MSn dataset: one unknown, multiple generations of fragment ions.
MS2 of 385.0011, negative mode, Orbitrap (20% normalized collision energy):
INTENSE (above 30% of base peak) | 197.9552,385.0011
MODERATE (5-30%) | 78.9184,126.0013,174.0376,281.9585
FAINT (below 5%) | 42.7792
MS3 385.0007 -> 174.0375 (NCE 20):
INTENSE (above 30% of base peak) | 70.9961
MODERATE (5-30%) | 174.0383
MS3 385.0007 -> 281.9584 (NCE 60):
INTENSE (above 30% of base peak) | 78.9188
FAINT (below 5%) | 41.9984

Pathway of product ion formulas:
C18H14BrN2OS- -(C8H6BrNO)-> C10H8NS-
adduct: [M-H]-
formula: C18H15BrN2OS
smiles: Cc1nc(-c2ccccc2)sc1CNC(=O)c1cccc(Br)c1
